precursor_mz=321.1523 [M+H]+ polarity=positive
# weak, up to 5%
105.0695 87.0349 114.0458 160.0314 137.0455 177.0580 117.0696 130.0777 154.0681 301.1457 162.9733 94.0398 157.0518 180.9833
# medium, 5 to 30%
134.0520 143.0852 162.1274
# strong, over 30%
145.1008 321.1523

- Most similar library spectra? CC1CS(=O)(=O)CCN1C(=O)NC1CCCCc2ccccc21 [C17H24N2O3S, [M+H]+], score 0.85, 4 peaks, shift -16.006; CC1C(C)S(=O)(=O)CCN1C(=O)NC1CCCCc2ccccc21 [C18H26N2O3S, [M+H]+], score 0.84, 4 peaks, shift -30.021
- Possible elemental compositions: C16H18F2N4O (+0.5 ppm), C18H24O3S (+1.3 ppm), C18H22ClFN2 (-1.7 ppm); 18 CHNOPSFCl formulas within 5 ppm
- Best-fit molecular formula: C16H18F2N4O
- Exercise: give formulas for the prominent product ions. 145.1008 C11H13+; 143.0852 C11H11+; 134.0520 C4H6F2N3+
- Structure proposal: Cc1ccccc1CC1CN(C(=O)Nc2cnn(C(F)F)c2)C1
- MS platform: Orbitrap ID-X
- CE: NCE 20%
